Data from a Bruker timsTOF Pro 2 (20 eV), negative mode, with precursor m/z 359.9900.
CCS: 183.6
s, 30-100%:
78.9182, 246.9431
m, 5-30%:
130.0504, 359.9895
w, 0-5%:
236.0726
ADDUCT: [M-H]-
FORMULA: C13H16BrNO4S
SMILES: O=C(O)C1COCCN1C(=O)CCCc1ccc(Br)s1
NAME: 4-[4-(5-bromothiophen-2-yl)butanoyl]morpholine-3-carboxylic acid
